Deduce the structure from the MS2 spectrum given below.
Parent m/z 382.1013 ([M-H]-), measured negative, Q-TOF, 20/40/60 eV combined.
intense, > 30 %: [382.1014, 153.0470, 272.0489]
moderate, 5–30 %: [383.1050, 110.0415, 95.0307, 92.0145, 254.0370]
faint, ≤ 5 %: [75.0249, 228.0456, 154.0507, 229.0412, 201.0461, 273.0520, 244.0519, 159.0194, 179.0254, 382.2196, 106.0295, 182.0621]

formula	C20H15F2N3O3
smiles	NC(=O)c1ccc(NC(=O)c2cccnc2OCc2ccccc2F)cc1F
